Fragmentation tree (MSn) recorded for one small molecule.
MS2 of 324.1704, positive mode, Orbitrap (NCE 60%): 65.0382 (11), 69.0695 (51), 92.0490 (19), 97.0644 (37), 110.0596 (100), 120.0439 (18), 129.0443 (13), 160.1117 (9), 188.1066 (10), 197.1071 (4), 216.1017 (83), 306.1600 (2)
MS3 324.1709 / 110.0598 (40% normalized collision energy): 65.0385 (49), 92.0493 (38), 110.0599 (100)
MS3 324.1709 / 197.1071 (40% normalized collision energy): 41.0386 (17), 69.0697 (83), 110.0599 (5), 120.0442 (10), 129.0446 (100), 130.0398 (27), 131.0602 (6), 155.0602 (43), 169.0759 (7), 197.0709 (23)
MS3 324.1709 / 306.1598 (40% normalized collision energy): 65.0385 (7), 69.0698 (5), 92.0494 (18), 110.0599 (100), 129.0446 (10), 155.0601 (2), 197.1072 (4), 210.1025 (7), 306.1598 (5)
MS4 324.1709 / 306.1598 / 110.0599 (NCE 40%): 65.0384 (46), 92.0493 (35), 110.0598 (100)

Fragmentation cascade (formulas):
C19H22N3O2+, minus C13H14N2O gives C6H8NO+
C19H22N3O2+, minus C6H9NO2 gives C13H13N2+
C19H22N3O2+, minus H2O gives C19H20N3O+, minus C13H12N2 gives C6H8NO+
1. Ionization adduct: [M+H]+
2. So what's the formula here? C19H21N3O2
3. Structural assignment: Cc1ccnc(NC(=O)c2cccc(NC(=O)C3CCCC3)c2)c1
4. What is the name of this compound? 3-[(cyclopentylcarbonyl)amino]-N-(4-methyl-2-pyridinyl)benzamide
